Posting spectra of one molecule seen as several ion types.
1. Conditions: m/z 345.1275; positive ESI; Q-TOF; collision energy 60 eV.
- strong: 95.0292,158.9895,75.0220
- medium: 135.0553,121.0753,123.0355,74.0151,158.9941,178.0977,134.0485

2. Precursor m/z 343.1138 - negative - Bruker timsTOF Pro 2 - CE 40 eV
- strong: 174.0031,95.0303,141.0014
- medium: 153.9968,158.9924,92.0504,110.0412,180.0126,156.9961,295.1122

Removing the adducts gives 344.1202 from 345.1275 as [M+H]+; 344.1211 from 343.1138 as [M-H]-.
Q: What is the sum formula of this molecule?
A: C15H21FN2O4S
Q: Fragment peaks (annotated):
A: from the [M+H]+ precursor, 121.0753 C7H9N2+, 95.0292 C6H4F+, 75.0220 C6H3+, 74.0151 C6H2+
Q: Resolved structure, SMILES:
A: CC(NS(=O)(=O)c1ccccc1F)C(=O)NCCC1(CO)CC1
